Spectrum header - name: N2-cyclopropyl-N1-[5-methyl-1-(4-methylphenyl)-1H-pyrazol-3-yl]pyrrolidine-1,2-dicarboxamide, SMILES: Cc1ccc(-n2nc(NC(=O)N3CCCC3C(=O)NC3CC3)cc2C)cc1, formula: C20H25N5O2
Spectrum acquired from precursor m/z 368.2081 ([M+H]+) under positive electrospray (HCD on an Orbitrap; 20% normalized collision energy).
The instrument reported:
SMALL PEAKS (0-5%): m/z 178.0970 [C9H12N3O+]
MID-SIZE PEAKS (5-30%): m/z 70.0650 [C4H8N+] 311.1503 [C17H19N4O2+]
BIG PEAKS (30-100%): m/z 155.1177 [C8H15N2O+] 214.0975 [C12H12N3O+]
